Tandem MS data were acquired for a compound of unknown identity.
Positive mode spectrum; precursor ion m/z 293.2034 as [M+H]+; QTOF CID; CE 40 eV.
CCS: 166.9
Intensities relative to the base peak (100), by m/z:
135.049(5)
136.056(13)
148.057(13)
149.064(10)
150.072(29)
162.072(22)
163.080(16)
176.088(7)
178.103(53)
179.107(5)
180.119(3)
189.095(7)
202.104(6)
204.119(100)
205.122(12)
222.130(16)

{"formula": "C17H25FN2O", "groups": "alcohol; secondary amine; aniline nitrogen; benzene ring; piperidine; aryl fluoride", "smiles": "C=C(C)CNC(C)c1cc(F)ccc1N1CCC(O)CC1"}
